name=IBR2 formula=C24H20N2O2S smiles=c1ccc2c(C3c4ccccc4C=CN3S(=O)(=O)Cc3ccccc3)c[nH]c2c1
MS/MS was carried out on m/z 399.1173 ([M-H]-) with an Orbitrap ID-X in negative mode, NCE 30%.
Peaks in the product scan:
strong (over 30%): 116.050 [C8H6N-]
medium (5 to 30%): 244.100 [C17H12N2-]; 243.092 [C17H11N2-]; 63.962 [O2S-]; 155.017 [C7H7O2S-]; 206.097 [C15H12N-]
weak (up to 5%): 153.001 [C7H5O2S-]; 245.107 [C17H13N2-]; 121.029
